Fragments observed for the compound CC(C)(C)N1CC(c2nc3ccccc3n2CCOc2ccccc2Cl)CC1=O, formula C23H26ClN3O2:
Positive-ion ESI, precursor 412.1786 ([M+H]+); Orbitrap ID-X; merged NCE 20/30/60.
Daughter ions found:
Mass;Relative;annotation
57.070;11;C4H9+
86.096;82;C5H12N+
91.054;4;C7H7+
118.053;5;C7H6N2+
144.068;12;C9H8N2+
155.026;8;C8H8ClO+
171.092;36;C11H11N2+
172.063;24;
172.100;43;C11H12N2+
173.071;5;C10H9N2O+
185.107;5;C12H13N2+
186.115;3;C12H14N2+
187.087;4;C11H11N2O+
199.087;3;C12H11N2O+
200.095;11;
203.070;4;
228.113;3;C13H14N3O+
327.089;100;C18H16ClN2O2+
356.116;41;C19H19ClN3O2+
412.179;51;C23H27ClN3O2+
